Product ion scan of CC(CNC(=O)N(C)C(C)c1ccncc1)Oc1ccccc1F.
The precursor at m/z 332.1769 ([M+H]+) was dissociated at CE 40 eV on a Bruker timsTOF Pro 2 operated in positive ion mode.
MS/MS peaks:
[80.0497, 185] C5H6N+;[94.0655, 62] C6H8N+;[106.0655, 109] C7H8N+;[107.0729, 72] C7H9N+;[115.0870, 21] C5H11N2O+;[118.0655, 20] C8H8N+;[121.0764, 63] C7H9N2+;[135.0923, 1000];[137.1065, 23] C8H13N2+
